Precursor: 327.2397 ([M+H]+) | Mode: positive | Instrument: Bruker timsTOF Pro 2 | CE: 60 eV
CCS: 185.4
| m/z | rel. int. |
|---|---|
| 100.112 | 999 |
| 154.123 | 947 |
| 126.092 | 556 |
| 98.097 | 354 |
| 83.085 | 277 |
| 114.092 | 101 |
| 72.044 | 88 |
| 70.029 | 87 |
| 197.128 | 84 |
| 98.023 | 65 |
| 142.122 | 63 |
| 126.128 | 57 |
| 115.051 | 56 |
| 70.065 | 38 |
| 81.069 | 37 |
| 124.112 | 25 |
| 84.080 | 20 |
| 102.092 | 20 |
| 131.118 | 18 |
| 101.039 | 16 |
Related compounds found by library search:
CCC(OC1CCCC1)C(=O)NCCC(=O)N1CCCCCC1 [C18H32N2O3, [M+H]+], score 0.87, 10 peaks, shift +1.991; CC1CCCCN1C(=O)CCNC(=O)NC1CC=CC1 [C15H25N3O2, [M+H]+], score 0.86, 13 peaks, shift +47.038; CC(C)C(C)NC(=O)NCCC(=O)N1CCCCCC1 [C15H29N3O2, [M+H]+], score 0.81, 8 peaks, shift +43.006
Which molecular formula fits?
C16H30N4O3
Which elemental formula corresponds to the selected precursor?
C16H31N4O3+
The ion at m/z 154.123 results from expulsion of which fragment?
C7H15N3O2
Please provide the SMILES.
CC(C)NC(=O)CCNC(=O)NCCC(=O)N1CCCCCC1
Name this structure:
3-({[3-(azepan-1-yl)-3-oxopropyl]carbamoyl}amino)-N-(propan-2-yl)propanamide
